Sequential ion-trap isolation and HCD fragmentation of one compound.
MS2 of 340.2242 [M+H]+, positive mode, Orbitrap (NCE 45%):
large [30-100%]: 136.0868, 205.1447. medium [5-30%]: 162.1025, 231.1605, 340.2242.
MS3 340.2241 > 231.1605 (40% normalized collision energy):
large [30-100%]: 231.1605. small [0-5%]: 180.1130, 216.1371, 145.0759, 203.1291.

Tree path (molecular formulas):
C18H26N7+ -(C5H7N3)-> C13H19N4+
Elemental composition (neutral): C18H25N7
Structural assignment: Cc1ccc(N2CCN(c3nc(C)cc(N4CCCC4)n3)CC2)nn1
